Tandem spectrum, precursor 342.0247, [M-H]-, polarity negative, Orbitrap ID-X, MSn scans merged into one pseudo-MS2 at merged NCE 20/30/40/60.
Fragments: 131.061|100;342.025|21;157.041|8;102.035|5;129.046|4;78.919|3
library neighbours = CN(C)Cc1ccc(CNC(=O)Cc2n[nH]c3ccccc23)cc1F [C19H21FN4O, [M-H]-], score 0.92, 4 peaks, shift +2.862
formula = C16H14BrN3O
fragments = 157.041 C9H5N2O-, 131.061 C8H7N2-, 102.035 C7H4N-
diagnostic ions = 78.919 = bromide
smiles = Cc1cc(Br)ccc1NC(=O)Nc1c[nH]c2ccccc12
name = 1-(4-bromo-2-methylphenyl)-3-(1H-indol-3-yl)urea
